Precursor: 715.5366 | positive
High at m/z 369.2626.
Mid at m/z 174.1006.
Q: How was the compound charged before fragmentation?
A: [2M+Na]+
Q: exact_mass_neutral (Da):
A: 346.2733
Q: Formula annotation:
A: C20H34N4O
Q: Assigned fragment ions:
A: 369.2626 C20H34N4NaO+, 174.1006 C8H13N3Na+
Q: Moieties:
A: urea; pyrrolidine; imidazole
Q: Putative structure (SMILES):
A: Cn1ccnc1C1CCN(C(=O)NC2CCCC(C(C)(C)C)CC2)C1
Q: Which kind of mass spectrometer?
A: Bruker timsTOF Pro 2
Q: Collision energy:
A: 60 eV
Q: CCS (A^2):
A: 274.1
